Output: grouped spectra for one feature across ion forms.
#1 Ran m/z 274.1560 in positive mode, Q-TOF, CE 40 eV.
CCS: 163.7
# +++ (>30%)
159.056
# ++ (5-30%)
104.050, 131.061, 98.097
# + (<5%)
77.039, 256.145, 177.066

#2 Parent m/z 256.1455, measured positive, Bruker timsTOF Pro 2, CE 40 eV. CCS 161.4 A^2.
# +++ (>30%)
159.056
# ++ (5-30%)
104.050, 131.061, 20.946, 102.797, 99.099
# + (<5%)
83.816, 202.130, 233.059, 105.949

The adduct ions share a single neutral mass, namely 273.1487 from 274.1560 as [M+H]+, 273.1488 from 256.1455 as [M+H-H2O]+.
1. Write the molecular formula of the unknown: C15H19N3O2
2. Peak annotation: from the [M+H]+ precursor, 159.056 C9H7N2O+; 131.061 C8H7N2+; 104.050 C7H6N+; 98.097 C6H12N+; 77.039 C6H5+
3. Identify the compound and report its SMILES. Cc1cc(C(=O)N2CCCC2(C)CO)c2n[nH]cc2c1
